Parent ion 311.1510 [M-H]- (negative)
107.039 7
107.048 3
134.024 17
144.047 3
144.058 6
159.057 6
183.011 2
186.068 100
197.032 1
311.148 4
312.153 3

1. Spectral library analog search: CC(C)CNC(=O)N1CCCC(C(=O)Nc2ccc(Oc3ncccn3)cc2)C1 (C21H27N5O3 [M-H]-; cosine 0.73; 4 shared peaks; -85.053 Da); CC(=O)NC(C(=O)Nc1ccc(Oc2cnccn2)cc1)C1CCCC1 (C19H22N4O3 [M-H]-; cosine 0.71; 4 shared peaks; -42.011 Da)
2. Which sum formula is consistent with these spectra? C17H20N4O2
3. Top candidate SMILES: CC1NCCCC1C(=O)Nc1ccc(Oc2cnccn2)cc1
4. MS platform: Bruker timsTOF Pro 2
5. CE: 40 eV
6. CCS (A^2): 182.1
